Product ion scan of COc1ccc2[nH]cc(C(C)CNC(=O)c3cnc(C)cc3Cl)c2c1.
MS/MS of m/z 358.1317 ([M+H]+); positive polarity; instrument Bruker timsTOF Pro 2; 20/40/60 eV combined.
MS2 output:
质荷比 & 相对强度 \\
99.000 & 3 \\
126.011 & 7 \\
128.026 & 4 \\
130.066 & 5 \\
132.045 & 9 \\
144.081 & 5 \\
145.089 & 7 \\
147.068 & 21 \\
154.006 & 12 \\
156.081 & 3 \\
157.089 & 6 \\
158.060 & 6 \\
160.076 & 8 \\
171.033 & 4 \\
172.076 & 3 \\
173.084 & 23 \\
188.108 & 100 \\
322.155 & 3 \\
358.132 & 19 \\
